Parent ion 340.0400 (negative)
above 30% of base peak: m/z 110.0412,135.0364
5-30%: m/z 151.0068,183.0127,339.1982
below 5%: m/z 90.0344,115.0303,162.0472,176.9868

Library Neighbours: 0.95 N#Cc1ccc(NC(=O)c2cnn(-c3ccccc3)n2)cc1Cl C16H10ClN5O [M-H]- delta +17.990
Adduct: [M-H]-
Candidate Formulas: C15H9FN5O2P (-1.5 ppm), C16H9ClFN5O (-2.0 ppm), C14H16NO5PS (-4.1 ppm), C13H21Cl2NOS2 (+9.1 ppm); 103 CHNOPSFCl formulas within 10 ppm
Formula: C16H9ClFN5O
Rdbe: 14
Smiles: N#Cc1ccc(NC(=O)c2cnn(-c3ccc(F)cc3)n2)cc1Cl
Instrument: Bruker timsTOF Pro 2
Collision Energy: 40 eV
Ccs: 179.2
